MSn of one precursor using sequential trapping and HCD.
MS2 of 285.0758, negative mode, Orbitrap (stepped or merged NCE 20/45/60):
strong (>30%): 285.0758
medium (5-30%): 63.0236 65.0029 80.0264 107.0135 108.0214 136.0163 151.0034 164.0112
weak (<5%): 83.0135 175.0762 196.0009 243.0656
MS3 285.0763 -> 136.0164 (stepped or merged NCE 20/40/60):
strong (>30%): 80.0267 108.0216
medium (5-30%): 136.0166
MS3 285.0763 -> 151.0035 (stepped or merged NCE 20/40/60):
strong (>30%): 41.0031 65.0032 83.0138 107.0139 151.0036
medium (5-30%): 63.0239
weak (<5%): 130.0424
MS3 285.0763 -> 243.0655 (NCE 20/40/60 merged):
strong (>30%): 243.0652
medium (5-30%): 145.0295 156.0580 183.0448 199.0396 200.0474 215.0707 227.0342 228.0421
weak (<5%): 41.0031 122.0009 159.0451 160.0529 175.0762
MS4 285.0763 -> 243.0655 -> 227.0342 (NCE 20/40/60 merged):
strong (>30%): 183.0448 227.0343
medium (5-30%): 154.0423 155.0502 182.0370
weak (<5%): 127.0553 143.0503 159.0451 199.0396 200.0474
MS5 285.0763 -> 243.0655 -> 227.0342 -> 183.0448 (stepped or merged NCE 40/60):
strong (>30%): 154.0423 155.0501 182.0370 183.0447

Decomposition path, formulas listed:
C16H13O5- -(C9H9O2)-> C7H4O3-
C16H13O5- -(C9H10O)-> C7H3O4-
C16H13O5- -(C2H2O)-> C14H11O4- -(CH4)-> C13H7O4- -(CO2)-> C12H7O2-
adduct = [M-H]-
formula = C16H14O5
class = Phenylpropanoids and polyketides > Flavonoids > O-methylated flavonoids
smiles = COc1ccc(C2CC(=O)c3c(O)cc(O)cc3O2)cc1
name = Isosakuranetin
